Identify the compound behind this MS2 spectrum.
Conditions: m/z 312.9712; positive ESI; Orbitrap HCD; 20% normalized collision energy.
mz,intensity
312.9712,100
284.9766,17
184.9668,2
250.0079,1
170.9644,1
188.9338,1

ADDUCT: [M+H]+
NEUTRAL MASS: 311.9639
PRECURSOR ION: C11H7Cl2N4OS+
FRAGMENTS: 284.9766 C10H7Cl2N4S+
NEUTRAL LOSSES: CO (carbon monoxide) to 284.9766
FORMULA: C11H6Cl2N4OS
RDBE: 10
GROUPS: benzene ring, aryl chloride
SMILES: Cc1nnc2sc(-c3ccc(Cl)c(Cl)c3)nn2c1=O
